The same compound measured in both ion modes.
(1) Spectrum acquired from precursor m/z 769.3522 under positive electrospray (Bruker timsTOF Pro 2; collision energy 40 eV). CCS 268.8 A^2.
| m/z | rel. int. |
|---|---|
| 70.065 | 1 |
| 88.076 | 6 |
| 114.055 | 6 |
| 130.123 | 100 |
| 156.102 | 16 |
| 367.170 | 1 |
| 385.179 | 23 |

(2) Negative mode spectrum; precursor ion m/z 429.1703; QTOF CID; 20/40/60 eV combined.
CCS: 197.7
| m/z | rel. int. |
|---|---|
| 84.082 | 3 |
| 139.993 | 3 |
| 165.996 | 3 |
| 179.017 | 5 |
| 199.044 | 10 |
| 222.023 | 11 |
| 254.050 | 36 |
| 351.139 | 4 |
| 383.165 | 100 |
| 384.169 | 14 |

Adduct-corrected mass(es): 384.1725 from 769.3522 as [2M+H]+, 384.1721 from 429.1703 as [M+HCOO]-.
Formula: C18H28N2O5S
Fragments: from the [M+HCOO]- precursor, 383.165 C18H27N2O5S-; 254.050 C11H12NO4S-; 222.023 C10H8NO3S-; 199.044 C9H11O3S-; 179.017 C9H7O2S-
Name: rac-(2R,7S)-N-{[4-(2-methoxyethanesulfonyl)phenyl]methyl}-2,7-dimethyl-1,4-oxazepane-4-carboxamide
Smiles: COCCS(=O)(=O)c1ccc(CNC(=O)N2CCC(C)OC(C)C2)cc1
